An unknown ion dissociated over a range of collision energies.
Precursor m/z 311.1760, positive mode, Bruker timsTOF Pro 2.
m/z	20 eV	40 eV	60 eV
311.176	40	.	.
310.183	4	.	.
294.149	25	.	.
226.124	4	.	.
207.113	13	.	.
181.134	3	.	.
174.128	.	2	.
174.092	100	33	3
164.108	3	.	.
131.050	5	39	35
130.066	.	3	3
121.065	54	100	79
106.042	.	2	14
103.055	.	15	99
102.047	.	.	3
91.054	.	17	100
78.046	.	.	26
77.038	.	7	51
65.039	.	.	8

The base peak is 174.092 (C11H12NO+) when the collision energy is low and 91.054 (C7H7+) when it is high.
{"adduct": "[M+H]+", "fragments": "294.149 C19H20NO2+; 207.113 C11H15N2O2+; 174.092 C11H12NO+; 131.050 C9H7O+; 121.065 C8H9O+; 106.042 C7H6O+; 103.055 C8H7+; 91.054 C7H7+", "formula": "C19H22N2O2", "smiles": "COc1cccc(CN2CCNC(=O)CC2c2ccccc2)c1"}
